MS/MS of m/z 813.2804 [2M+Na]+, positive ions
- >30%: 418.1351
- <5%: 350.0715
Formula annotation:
C22H19F2N3O2
Total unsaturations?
14
Instrument:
Bruker timsTOF Pro 2
Energy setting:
60 eV
CCS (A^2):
289.1
